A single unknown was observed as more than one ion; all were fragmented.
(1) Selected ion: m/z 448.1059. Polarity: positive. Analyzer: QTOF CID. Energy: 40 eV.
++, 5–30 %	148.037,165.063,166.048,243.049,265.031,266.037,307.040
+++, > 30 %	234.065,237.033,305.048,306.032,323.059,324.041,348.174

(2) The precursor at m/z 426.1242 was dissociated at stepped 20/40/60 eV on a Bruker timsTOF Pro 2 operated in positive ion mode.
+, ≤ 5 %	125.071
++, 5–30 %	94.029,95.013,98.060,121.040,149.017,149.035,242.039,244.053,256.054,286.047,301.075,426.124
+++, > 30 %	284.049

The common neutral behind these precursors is 425.1167 from 448.1059 as [M+Na]+; 425.1169 from 426.1242 as [M+H]+.
{"formula": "C20H19N5O4S", "fragments": "from the [M+Na]+ precursor, 323.059 C16H11N4O2S+; 306.032 C14H9N3NaO2S+; 266.037 C12H9N3NaOS+; 165.063 C6H10N2NaO2+; 148.037 C6H7NNaO2+", "smiles": "O=C(CSc1nnc(-c2ccco2)n1-c1ccccc1)NC(=O)CN1CCCC1=O", "name": "N-(2-{[5-(furan-2-yl)-4-phenyl-4H-1,2,4-triazol-3-yl]sulfanyl}acetyl)-2-(2-oxopyrrolidin-1-yl)acetamide"}
